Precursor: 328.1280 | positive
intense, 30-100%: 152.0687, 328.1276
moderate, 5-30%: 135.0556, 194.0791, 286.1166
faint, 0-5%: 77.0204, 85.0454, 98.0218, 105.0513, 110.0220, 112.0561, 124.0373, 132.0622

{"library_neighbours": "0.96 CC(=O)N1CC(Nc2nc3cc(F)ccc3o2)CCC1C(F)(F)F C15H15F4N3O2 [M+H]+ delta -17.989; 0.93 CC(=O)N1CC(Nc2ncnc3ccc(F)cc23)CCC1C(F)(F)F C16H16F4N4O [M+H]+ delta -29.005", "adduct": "[M+H]+", "neutral_mass": "327.1195", "candidate_formulas": "C15H16F3N3O2 (+3.9 ppm), C9H19ClFN7O3 (-4.5 ppm), C13H21N5OS2 (+6.0 ppm); 51 CHNOPSFCl formulas within 10 ppm", "formula": "C15H16F3N3O2", "smiles": "CC(=O)N1CC(Nc2nc3ccccc3o2)CCC1C(F)(F)F", "instrument": "Bruker timsTOF Pro 2", "collision_energy": "stepped 20/40/60 eV"}
